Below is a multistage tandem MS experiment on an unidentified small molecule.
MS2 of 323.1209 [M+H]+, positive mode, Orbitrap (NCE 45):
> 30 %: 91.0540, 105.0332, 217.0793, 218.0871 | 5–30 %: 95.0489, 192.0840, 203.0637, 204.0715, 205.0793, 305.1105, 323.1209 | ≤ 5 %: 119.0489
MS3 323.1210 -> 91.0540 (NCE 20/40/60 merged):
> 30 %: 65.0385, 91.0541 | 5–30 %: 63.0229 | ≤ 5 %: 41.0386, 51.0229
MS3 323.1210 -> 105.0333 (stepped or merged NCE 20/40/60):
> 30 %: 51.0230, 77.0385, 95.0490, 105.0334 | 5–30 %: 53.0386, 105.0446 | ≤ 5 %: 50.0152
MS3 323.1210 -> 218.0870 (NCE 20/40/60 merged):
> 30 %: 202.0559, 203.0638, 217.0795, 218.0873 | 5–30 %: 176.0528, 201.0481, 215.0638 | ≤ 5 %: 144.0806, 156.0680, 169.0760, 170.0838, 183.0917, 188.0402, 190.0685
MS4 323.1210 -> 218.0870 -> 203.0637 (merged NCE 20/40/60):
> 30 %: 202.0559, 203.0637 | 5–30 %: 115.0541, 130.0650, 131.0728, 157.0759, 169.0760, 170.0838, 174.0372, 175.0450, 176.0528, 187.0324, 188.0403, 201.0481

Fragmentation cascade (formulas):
C19H19N2OS+ -(C12H12N2OS)-> C7H7+
C19H19N2OS+ -(C12H14N2S)-> C7H5O+
C19H19N2OS+ -(C7H5O)-> C12H14N2S+ -(CH3)-> C11H11N2S+
Q: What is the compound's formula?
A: C19H18N2OS
Q: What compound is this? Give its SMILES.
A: Cc1nc(SCC(=O)c2ccccc2)c(C#N)c2c1CCCC2
